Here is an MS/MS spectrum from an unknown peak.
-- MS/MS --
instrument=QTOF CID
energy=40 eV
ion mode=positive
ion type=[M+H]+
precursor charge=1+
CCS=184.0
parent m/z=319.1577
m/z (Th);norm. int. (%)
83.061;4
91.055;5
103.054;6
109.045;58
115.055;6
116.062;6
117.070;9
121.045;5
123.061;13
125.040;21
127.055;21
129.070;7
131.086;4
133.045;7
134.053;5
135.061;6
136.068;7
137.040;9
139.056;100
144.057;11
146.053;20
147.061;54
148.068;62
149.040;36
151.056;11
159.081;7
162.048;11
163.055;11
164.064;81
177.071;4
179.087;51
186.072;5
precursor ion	C16H20FN4O2+
fragments	179.087 C11H12FO+, 148.068 C10H9F+, 147.061 C10H8F+, 139.056 C8H8FO+, 109.045 C7H6F+
formula	C16H19FN4O2
smiles	CCn1cc(C(=O)NC2CC(c3ccc(OC)c(F)c3)C2)nn1
